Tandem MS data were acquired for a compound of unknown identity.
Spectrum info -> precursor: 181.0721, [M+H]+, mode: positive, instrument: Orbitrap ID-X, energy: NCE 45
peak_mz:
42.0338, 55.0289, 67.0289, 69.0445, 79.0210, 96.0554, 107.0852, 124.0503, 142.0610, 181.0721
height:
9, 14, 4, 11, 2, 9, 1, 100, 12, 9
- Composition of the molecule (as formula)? C7H8N4O2
- Does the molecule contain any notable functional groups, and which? imidazole; pyrimidine
- Name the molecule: paraxanthine
- Resolved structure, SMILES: Cn1c(=O)[nH]c2ncn(C)c2c1=O
